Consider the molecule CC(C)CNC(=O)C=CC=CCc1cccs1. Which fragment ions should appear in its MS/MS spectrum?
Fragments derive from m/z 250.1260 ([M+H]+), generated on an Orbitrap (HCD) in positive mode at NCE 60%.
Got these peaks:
<peaks>
(97.0104 100) (C5H5S+)
(115.0539 87)
(67.0539 41) (C5H7+)
(57.0697 29) (C4H9+)
(134.0183 25)
(116.0618 15)
(82.0648 14) (C5H8N+)
(41.0385 11) (C3H5+)
(65.0383 10) (C5H5+)
(105.0695 9)
(149.0417 8) (C9H9S+)
(110.0598 8) (C6H8NO+)
(91.0538 7)
(135.0260 6)
(111.0259 6)
(53.0384 4) (C4H5+)
(84.0441 3) (C4H6NO+)
(44.0130 3) (CH2NO+)
(80.0491 3) (C5H6N+)
(44.9793 3)
</peaks>
